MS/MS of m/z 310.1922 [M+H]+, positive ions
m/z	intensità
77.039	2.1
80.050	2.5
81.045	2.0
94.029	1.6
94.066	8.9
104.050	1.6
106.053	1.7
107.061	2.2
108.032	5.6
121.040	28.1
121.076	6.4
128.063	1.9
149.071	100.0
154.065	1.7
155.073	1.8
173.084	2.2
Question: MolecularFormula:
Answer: C19H23N3O
Question: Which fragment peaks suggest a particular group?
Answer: 77.039 = phenyl
Question: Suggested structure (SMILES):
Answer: Cc1cc(C)c2c(c1)CCN(C(=O)c1cnn3c1CCCC3)C2
Question: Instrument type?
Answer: Bruker timsTOF Pro 2
Question: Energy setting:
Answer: 60 eV
Question: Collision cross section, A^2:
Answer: 178.2
